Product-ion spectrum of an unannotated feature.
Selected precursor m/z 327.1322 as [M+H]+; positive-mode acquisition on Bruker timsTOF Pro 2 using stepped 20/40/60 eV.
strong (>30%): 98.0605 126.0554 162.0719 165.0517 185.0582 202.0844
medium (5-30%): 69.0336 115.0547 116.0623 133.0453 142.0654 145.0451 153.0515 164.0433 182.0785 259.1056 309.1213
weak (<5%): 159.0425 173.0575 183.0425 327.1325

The [M+H]+ assignment implies a neutral mass of 327.1322 - 1.0073 = 326.1249 Da.
Q: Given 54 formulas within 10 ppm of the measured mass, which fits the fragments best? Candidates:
C11H15FN8O3 -0.6 ppm, 98%
C12H19N6O3P -2.2 ppm, 94%
C16H17F3N2O2 +2.2 ppm, 100%
C14H14N8O2 +2.9 ppm, 100%
The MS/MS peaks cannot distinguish C16H17F3N2O2 from C14H14N8O2. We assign C16H17F3N2O2 (+2.2 ppm error, RDBE 8).
Which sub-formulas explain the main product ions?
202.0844 C10H11F3N+, loss of C6H7NO2
185.0582 C10H8F3+, loss of C6H10N2O2
162.0719 C10H9FN+, loss of C6H9F2NO2
126.0554 C6H8NO2+, loss of C10H10F3N
98.0605 C5H8NO+, loss of C11H10F3NO
ID: C(F)(F)(F)c1ccccc1C1CC1NC(=O)CNC(=O)C1CC1  FORMULA: C16H17F3N2O2
